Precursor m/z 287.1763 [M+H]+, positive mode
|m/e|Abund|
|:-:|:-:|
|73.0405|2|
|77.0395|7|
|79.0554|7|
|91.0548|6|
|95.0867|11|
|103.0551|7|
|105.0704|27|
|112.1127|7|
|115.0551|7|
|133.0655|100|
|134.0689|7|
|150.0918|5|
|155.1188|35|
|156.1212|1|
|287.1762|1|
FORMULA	C17H22N2O2
FRAGMENTS	155.1188 C8H15N2O+, 133.0655 C9H9O+, 115.0551 C9H7+, 112.1127 C7H14N+, 105.0704 C8H9+, 95.0867 C7H11+, 79.0554 C6H7+, 77.0395 C6H5+
DIAGNOSTIC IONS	91.0548 = benzyl/tropylium, 77.0395 = phenyl
GROUPS	alcohol, urea, benzene ring
SMILES	O=C(NCC1CC=CCC1)NC1c2ccccc2CC1O
INSTRUMENT	Bruker timsTOF Pro 2
COLLISION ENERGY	stepped 20/40/60 eV
